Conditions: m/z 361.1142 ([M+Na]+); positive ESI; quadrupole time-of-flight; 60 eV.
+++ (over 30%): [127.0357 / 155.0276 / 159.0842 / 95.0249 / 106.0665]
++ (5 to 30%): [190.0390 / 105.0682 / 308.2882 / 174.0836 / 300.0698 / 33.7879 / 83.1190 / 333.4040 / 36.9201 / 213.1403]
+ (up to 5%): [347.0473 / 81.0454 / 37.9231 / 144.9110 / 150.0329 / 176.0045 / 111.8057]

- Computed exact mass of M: 338.1242
- The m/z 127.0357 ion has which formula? C7H5F2+
- Assign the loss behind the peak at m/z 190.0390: C5H10F3N2O
- Identify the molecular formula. C17H17F3N2O2
- Count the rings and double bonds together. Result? 9
- Connectivity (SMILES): Cc1cc(C(=O)NC2CCCC2c2ccccc2C(F)(F)F)on1
